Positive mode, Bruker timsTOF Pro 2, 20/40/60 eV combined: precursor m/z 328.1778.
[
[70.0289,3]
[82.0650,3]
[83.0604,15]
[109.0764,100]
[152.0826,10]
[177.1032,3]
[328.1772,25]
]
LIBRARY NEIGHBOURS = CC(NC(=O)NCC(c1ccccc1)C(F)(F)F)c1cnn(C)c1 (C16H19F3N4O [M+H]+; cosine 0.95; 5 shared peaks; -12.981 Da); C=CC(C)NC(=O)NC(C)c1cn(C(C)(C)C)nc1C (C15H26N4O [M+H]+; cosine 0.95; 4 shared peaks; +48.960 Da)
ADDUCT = [M+H]+
NEUTRAL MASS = 327.1695
FORMULA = C17H21N5O2
SMILES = CC(NC(=O)NCCOc1ccc(CC#N)cc1)c1cnn(C)c1
